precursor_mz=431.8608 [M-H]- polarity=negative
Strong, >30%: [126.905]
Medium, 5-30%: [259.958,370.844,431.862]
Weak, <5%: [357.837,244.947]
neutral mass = 432.8672
formula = C9H9I2NO3
fragments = 370.844 C8H5I2O-; 259.958 C8H7INO-; 126.905 I-
rdbe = 5
class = Organic acids and derivatives / Carboxylic acids and derivatives
smiles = NC(Cc1cc(I)c(O)c(I)c1)C(=O)O
name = 3,5-Diiodo-L-tyrosine
main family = Hominidae
instrument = Orbitrap ID-X
collision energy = NCE 30%
